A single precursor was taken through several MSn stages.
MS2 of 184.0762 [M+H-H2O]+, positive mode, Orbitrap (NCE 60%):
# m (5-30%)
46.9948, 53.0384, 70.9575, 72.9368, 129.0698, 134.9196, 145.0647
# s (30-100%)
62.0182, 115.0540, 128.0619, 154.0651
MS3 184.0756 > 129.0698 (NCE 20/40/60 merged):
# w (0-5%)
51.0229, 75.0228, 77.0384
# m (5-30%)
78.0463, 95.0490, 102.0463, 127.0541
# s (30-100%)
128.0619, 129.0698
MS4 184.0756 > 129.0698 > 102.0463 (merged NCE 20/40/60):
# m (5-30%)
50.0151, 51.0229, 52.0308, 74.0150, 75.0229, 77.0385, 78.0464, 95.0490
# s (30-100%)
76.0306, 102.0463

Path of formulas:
C12H10NO+ -(C2HNO)-> C10H9+ -(C2H3)-> C8H6+
formula: C12H11NO2
smiles: Cn1ccc(C(=O)O)c1-c1ccccc1
